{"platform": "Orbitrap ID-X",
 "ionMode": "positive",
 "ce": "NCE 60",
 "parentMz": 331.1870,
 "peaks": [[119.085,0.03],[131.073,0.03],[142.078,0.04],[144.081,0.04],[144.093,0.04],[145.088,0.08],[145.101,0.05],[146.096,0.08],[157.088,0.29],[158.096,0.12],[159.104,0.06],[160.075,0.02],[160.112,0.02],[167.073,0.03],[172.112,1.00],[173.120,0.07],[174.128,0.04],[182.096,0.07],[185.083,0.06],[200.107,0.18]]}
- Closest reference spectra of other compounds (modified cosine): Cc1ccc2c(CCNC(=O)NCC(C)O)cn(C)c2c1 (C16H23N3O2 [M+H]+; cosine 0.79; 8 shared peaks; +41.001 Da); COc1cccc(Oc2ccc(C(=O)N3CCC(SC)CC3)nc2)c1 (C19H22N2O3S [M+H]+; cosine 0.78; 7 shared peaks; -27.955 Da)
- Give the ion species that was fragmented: [M+H]+
- So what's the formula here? C16H22N6O2
- Assign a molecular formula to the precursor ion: C16H23N6O2+
- What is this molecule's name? methyl 7,9-dimethyl-5-((2-methyl-2H-tetrazol-5-yl)amino)-2,3,4,5-tetrahydro-1H-benzo[b]azepine-1-carboxylate
- Connectivity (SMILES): COC(=O)N1CCCC(Nc2nnn(C)n2)c2cc(C)cc(C)c21
